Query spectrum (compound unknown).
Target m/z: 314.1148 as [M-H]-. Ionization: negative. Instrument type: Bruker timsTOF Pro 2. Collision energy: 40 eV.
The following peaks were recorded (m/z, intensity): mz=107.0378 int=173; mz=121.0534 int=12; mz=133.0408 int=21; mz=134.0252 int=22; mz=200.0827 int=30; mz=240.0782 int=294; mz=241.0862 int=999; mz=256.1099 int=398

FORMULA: C16H17N3O4
SMILES: CN(C(=O)c1cnn(C2CC2)c1)c1ccc(OCC(=O)O)cc1
